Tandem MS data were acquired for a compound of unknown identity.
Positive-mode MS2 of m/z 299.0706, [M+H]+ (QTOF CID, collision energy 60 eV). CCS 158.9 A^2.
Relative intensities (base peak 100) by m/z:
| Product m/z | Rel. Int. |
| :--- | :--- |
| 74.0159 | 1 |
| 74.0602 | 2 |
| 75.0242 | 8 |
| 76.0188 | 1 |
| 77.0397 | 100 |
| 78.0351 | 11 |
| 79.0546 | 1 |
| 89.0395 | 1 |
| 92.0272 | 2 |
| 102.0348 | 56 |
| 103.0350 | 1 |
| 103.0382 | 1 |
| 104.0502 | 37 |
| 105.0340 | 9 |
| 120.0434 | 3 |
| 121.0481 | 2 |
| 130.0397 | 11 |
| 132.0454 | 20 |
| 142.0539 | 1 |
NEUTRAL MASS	298.0623
DIAGNOSTIC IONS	77.0397 = phenyl
FORMULA	C12H14N2O5S
RDBE	7
GROUPS	carboxylic acid; sulfonamide; benzene ring
SMILES	CN(CCC(=O)O)S(=O)(=O)Cc1noc2ccccc12
